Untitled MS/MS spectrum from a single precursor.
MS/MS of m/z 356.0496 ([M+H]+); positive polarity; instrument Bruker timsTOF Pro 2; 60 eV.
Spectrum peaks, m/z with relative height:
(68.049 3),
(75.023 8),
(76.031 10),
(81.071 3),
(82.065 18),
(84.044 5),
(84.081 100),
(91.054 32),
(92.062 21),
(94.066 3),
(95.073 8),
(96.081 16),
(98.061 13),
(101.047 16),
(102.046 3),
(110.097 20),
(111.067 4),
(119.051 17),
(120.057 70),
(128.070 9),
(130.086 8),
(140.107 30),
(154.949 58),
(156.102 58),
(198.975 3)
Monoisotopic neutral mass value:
355.0419
Deduce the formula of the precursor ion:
C15H19BrNO4+
Which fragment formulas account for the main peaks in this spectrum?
156.102 C8H14NO2+; 154.949 C6H4Br+; 120.057 C8H8O+; 91.054 C7H7+; 84.081 C5H10N+
Which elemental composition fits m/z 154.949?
C6H4Br+
The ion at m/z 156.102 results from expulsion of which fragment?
C7H5BrO2
Formula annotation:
C15H18BrNO4
Q: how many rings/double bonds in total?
7
Which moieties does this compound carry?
carboxylic acid; amide; benzene ring; pyrrolidine; aryl bromide
SMILES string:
CC(Oc1cccc(Br)c1)C(=O)N1CCC(C)(C(=O)O)C1
